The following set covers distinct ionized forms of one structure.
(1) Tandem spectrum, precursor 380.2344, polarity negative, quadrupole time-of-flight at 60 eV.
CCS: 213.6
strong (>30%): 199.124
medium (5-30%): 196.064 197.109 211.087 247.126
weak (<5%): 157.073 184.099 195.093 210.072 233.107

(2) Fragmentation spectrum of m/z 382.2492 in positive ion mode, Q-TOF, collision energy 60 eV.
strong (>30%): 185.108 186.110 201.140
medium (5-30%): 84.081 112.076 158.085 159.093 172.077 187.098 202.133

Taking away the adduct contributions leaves 381.2417 from 380.2344 as [M-H]-, 381.2419 from 382.2492 as [M+H]+.
Give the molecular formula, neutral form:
C23H31N3O2
Peak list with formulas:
from the [M+H]+ precursor, 201.140 C13H17N2+; 185.108 C12H13N2+; 158.085 C10H10N2+; 112.076 C6H10NO+; 84.081 C5H10N+
Common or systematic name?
N-[2-methyl-3-(propan-2-yl)quinolin-4-yl]-1-(2-methylpropanoyl)piperidine-4-carboxamide
Molecular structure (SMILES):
Cc1nc2ccccc2c(NC(=O)C2CCN(C(=O)C(C)C)CC2)c1C(C)C
